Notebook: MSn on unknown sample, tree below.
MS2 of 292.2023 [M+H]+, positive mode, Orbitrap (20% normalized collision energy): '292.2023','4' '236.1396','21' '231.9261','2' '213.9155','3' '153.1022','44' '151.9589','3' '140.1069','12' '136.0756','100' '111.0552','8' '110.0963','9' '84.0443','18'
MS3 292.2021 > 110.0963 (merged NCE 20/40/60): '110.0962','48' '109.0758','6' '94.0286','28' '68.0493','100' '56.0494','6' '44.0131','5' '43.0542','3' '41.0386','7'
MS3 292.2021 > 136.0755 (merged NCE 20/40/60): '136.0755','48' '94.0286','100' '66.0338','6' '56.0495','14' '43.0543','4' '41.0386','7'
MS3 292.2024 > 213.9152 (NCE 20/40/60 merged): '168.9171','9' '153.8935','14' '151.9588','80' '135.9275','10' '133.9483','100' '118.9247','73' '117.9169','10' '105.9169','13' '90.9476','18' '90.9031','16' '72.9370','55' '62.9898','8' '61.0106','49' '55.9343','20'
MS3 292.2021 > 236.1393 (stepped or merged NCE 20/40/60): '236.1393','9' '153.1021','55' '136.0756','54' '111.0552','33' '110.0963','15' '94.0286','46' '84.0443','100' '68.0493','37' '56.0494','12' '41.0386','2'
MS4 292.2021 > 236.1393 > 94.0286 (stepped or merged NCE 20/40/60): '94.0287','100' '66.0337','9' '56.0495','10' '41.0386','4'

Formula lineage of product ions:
C16H26N3O2+ -(C9H14N2O2)-> C7H12N+
C16H26N3O2+ -(C8H16N2O)-> C8H10NO+
C16H26N3O2+ -(C4H8)-> C12H18N3O2+ -(C7H14N2O)-> C5H4NO+
Molecular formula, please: C16H25N3O2. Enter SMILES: CC(C)n1cccc1C(=O)NC1CC(=O)N(C(C)(C)C)C1. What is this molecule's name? N-(1-tert-butyl-5-oxopyrrolidin-3-yl)-1-(propan-2-yl)-1H-pyrrole-2-carboxamide.
